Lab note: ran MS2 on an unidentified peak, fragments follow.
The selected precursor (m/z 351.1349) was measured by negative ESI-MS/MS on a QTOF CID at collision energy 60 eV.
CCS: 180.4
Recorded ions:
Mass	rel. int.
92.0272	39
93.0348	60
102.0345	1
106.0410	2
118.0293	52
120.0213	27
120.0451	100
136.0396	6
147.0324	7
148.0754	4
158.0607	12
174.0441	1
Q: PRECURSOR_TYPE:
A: [M-H]-
Q: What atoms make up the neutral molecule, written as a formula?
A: C20H20N2O4
Q: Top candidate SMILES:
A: O=C(CN1C(=O)CCOc2ccccc21)NC1CCOc2ccccc21
